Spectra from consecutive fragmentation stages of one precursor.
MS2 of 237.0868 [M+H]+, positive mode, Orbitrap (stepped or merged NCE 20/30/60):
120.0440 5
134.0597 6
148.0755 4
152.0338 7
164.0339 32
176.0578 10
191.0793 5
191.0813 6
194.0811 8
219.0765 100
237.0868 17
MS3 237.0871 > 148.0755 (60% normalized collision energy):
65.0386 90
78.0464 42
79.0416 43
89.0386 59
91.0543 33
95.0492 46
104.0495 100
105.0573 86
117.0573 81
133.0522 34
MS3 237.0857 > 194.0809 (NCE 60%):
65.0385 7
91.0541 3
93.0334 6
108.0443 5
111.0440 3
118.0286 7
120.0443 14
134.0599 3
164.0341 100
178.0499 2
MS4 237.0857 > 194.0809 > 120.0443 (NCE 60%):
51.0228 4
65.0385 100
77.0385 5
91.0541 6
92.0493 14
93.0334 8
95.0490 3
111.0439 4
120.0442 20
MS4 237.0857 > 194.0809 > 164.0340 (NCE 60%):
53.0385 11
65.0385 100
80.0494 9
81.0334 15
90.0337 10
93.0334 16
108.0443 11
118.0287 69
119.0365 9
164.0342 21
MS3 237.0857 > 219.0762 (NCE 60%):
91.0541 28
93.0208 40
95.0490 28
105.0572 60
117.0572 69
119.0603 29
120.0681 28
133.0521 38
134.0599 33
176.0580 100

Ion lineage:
C11H13N2O4+ -(C2H3NO3)-> C9H10NO+
C11H13N2O4+ -(CHNO)-> C10H12NO3+ -(C3H6O2)-> C7H6NO+
C11H13N2O4+ -(CHNO)-> C10H12NO3+ -(C2H6)-> C8H6NO3+
C11H13N2O4+ -(H2O)-> C11H11N2O3+
formula	C11H12N2O4
name	4-methoxy-3-(2-oxoimidazolidin-1-yl)benzoic acid
smiles	COc1ccc(C(=O)O)cc1N1CCNC1=O
